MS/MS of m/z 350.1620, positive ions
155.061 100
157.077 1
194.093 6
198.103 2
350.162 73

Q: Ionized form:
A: [M+H]+
Q: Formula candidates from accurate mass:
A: C19H19N5O2 (+2.4 ppm), C19H27NOS2 (+3.8 ppm), C14H25FN3O4P (-5.6 ppm), C11H26ClF2N5OS (+9.3 ppm); 55 CHNOPSFCl formulas within 10 ppm
Q: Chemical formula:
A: C19H19N5O2
Q: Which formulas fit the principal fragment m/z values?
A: 194.093 C9H12N3O2+, 155.061 C10H7N2+
Q: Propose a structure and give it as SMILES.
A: Cc1nnc(C23COCC2CN(Cc2cn4ccccc4c2C#N)C3)o1
Q: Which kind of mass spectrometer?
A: Bruker timsTOF Pro 2
Q: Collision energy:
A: 20 eV
Q: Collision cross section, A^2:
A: 185.4
